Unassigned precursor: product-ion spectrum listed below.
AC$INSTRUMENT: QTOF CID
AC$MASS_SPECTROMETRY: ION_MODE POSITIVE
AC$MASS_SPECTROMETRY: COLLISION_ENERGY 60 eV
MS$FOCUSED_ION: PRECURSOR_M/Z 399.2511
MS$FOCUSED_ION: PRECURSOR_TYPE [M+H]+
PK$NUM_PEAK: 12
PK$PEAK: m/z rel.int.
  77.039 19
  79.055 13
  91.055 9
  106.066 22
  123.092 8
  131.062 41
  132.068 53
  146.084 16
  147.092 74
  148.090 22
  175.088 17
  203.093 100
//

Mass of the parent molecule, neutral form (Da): 398.2430
m/z 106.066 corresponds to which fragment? C7H8N+
Precursor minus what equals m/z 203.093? C11H20N2O
What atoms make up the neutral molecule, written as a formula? C21H30N6O2
Functional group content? amide; pyrrolidine; pyrazole
Suggested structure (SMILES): Cc1nn(C)c(C)c1-c1cc(C(=O)NC2CCN(C(=O)C3CCCCC3)C2)[nH]n1
